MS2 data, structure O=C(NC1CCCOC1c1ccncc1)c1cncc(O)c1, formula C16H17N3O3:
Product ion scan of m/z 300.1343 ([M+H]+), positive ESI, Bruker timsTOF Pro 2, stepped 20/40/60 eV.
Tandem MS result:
- Big peaks [over 30%]: 134.061 [C8H8NO+] / 162.092 [C10H12NO+]
- Mid-size peaks [5 to 30%]: 106.065 [C7H8N+]
- Small peaks [up to 5%]: 79.042 [C5H5N+] / 80.050 [C5H6N+] / 300.135 [C16H18N3O3+]
Ion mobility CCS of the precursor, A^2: 173.8
